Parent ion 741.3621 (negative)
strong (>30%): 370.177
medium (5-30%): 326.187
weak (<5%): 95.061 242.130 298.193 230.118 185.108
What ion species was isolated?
[2M-H]-
From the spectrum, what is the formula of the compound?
C20H25N3O4
Precursor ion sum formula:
C40H49N6O8-
What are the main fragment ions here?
370.177 C20H24N3O4-; 326.187 C19H24N3O2-; 95.061 C5H7N2-
Top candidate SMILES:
c1(C(=O)N(CC(=O)O)C2CCOCC2)cccc(Cn2nc(C)cc2C)c1
Instrument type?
Bruker timsTOF Pro 2
CE:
40 eV
Collision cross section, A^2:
273.7
